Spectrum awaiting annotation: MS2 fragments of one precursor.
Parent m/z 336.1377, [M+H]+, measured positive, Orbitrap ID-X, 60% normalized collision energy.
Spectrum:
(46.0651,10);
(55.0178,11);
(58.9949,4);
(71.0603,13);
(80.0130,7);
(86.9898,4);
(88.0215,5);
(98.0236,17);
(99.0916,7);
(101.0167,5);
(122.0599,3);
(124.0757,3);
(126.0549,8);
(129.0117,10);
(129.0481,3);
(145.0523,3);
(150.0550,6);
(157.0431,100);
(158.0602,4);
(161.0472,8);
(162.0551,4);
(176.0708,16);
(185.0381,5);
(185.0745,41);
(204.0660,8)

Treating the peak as [M+H]+ leaves a neutral of 336.1377 - 1.0073 = 335.1304 Da.
Tolerance 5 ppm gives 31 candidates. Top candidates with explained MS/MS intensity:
C16H21N3O3S +0.2 ppm, 100%
C11H22ClN7OS +2.7 ppm, 84%
C13H22FN3O4S -3.2 ppm, 86%
C10H22N7O2PS +3.3 ppm, 99%
C9H18FN9O2S +4.8 ppm, 100%
Parsimony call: C16H21N3O3S (+0.2 ppm, RDBE 8) beats C9H18FN9O2S, which covers the fragments equally but needs more heteroatom kinds.
Peak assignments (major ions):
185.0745 C8H13N2OS+, loss of C8H9NO2
176.0708 C10H10NO2+, loss of C6H12N2OS
157.0431 C6H9N2OS+, loss of C10H13NO2
129.0117 C4H5N2OS+, loss of C12H17NO2
98.0236 C4H4NO2+, loss of C12H18N2OS
71.0603 C3H7N2+, loss of C13H15NO3S
55.0178 C3H3O+, loss of C13H19N3O2S
Pieces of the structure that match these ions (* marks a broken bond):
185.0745 *C1CC(=O)N(CC)C(=NCC)S1
176.0708 *CC(*)C(=O)Nc1ccccc1OC
The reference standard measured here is 3-ethyl-2-(ethylimino)-N-(2-methoxyphenyl)-4-oxo-1,3-thiazinane-6-carboxamide, C16H21N3O3S, CCN=C1SC(C(=O)Nc2ccccc2OC)CC(=O)N1CC.
